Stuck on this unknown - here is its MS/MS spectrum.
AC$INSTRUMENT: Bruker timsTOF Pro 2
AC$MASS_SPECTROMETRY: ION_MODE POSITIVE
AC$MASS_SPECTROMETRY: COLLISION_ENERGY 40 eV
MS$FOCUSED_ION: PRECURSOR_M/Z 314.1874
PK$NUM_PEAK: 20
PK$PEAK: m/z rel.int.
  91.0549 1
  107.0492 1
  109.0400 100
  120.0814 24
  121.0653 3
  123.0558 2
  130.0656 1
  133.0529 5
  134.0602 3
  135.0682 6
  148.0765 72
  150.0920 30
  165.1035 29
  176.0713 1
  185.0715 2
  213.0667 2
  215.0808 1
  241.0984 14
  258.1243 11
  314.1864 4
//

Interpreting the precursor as [M+H]+ gives M = 314.1874 - 1.0073, i.e. 313.1801 Da.
Of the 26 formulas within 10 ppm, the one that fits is C18H23N3O2 (+3.5 ppm, RDBE 9).
Candidate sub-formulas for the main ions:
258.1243 C14H16N3O2+, loss of butene (C4H8)
241.0984 C14H13N2O2+, loss of C4H11N
165.1035 C9H13N2O+, loss of C9H11NO
150.0920 C9H12NO+, loss of C9H12N2O
148.0765 C9H10NO+, loss of C9H14N2O
120.0814 C8H10N+, loss of C10H14N2O2
109.0400 C5H5N2O+, loss of C13H19NO
The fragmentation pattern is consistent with CCCCn1cc(C(=O)N2CCOc3cc(C)ccc32)c(C)n1, formula C18H23N3O2.
